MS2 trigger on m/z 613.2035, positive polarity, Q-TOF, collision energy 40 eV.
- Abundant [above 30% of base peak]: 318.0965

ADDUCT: [2M+Na]+
FORMULA: C15H13N5O2
FRAGMENTS: 318.0965 C15H13N5NaO2+
